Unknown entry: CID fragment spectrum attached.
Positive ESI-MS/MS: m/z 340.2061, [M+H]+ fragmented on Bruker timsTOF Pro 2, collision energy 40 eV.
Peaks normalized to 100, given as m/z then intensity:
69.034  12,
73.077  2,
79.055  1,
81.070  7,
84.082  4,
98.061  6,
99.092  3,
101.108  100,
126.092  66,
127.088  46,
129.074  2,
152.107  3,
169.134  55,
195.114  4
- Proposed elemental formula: C17H29N3O2S
- Molecular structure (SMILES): C1CC1C(=O)N1CCCN(C(=O)NC2CCCC(SC)C2)CC1
- Can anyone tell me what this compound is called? 4-cyclopropanecarbonyl-N-[3-(methylsulfanyl)cyclohexyl]-1,4-diazepane-1-carboxamide
